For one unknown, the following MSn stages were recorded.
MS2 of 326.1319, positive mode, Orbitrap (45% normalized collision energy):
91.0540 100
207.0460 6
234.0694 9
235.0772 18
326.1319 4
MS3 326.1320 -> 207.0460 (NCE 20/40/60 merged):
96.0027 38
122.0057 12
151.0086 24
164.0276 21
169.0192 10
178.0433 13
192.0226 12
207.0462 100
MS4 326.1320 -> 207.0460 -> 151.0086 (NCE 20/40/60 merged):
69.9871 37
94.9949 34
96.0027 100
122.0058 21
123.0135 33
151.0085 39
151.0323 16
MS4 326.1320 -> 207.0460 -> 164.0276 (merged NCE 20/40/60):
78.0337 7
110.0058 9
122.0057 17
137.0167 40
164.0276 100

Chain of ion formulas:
C18H20N3OS+ -(C9H11)-> C9H9N3OS+ -(C2H4N2)-> C7H5NOS+
C18H20N3OS+ -(C9H11)-> C9H9N3OS+ -(C2H3O)-> C7H6N3S+
What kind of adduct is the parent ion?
[M+H]+
Formula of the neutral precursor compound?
C18H19N3OS
Proposed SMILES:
c1ccccc1CNc1nc2sc3c(c2c(=O)n1C)CCCC3
